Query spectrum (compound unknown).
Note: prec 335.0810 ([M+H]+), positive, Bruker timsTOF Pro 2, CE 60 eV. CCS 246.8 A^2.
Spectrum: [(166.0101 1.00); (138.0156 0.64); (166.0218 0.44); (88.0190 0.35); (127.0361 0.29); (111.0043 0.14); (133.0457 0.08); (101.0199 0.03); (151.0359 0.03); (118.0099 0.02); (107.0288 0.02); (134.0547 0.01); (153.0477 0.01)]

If [M+H]+ is correct, the neutral compound is 335.0810 - 1.0073 = 334.0737 Da.
Of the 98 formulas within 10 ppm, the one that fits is C17H10F4N2O (+2.4 ppm, RDBE 12).
Taking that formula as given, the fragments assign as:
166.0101 C8H2F2NO+, loss of C9H9F2N
111.0043 C6HF2+, loss of C11H10F2N2O
Fragment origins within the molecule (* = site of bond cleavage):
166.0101 *C(=O)c1c(F)cc(C#N)cc1F
111.0043 *c1c(F)cccc1F
Candidate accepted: N#Cc1cc(F)c(C(=O)NC2CC2c2c(F)cccc2F)c(F)c1, C17H10F4N2O.
